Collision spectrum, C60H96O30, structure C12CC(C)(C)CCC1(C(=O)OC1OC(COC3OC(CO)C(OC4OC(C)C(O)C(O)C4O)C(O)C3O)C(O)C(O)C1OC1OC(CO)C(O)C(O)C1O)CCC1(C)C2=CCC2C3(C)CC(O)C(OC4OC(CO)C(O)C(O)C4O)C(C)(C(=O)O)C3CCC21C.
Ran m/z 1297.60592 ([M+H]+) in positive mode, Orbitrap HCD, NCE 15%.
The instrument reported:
129.05438 <406>
147.06502 <166>
255.08629 <160>
273.09699 <454>
309.11826 <999>
325.11301 <543>
457.33099 <196>
